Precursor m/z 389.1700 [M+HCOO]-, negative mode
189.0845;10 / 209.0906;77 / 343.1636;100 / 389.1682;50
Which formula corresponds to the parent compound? C17H23F3N2O2. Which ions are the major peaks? 343.1636 C17H22F3N2O2-, 209.0906 C8H12F3N2O-, 189.0845 C8H11F2N2O-. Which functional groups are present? alcohol; urea; benzene ring; trifluoromethyl. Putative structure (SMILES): O=C(NC1CCC(C(F)(F)F)CC1)NC(CO)Cc1ccccc1. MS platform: Bruker timsTOF Pro 2. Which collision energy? 20 eV. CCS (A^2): 192.9.
